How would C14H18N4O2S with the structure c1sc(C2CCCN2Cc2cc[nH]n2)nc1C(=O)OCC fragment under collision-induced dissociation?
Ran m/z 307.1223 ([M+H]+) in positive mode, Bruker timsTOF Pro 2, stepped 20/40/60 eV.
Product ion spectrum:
70.065/16 (C4H8N+)
81.045/36 (C4H5N2+)
150.103/100 (C8H12N3+)
307.124/2 (C14H19N4O2S+)
Ion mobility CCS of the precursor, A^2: 166.5
